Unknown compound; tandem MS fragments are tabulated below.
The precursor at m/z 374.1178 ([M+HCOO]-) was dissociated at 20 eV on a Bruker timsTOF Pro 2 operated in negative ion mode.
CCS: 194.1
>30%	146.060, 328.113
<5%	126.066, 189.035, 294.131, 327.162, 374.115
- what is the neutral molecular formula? C17H19N3O2S
- Which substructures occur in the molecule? urea, benzene ring, furan, thiazole
- Resolved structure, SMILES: Cc1cnc(C(C)(C)NC(=O)NCc2cc3ccccc3o2)s1
